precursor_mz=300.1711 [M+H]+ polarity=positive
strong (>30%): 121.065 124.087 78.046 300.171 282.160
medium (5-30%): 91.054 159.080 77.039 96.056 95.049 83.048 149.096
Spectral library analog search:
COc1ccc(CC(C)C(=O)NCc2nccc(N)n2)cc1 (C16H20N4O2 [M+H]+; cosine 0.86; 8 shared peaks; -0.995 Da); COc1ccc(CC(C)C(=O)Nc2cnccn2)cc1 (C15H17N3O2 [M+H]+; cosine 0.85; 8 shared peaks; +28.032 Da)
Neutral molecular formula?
C17H21N3O2
Losses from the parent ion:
H2O (water) to 282.160
What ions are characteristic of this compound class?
121.065 = methoxybenzyl; 91.054 = benzyl/tropylium; 77.039 = phenyl
What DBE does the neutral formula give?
9
Groups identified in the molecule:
amide, methoxy, benzene ring, pyrazole
Candidate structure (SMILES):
COc1ccc(CC(C)C(=O)Nc2cc(C3CC3)[nH]n2)cc1
Instrument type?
Orbitrap ID-X, MSn scans merged into one pseudo-MS2
Energy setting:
stepped or merged NCE 20/30/40/60
